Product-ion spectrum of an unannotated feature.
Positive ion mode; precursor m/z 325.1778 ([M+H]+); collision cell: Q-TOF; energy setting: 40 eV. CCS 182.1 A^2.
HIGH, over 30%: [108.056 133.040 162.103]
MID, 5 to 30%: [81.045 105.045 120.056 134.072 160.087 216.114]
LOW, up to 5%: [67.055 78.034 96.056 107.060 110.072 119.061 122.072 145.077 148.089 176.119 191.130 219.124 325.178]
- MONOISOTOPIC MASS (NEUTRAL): 324.1699
- Give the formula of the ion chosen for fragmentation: C17H21N6O+
- Exercise: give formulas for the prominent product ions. 216.114 C12H14N3O+; 162.103 C9H12N3+; 134.072 C7H8N3+; 133.040 C7H5N2O+; 108.056 C5H6N3+
- Composition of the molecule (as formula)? C17H20N6O
- RDB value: 11
- Which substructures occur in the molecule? amide; aniline nitrogen; nitrile; pyrrolidine
- Tentative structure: CN(CC1CCCN1c1cccnn1)C(=O)c1cc(C#N)cn1C
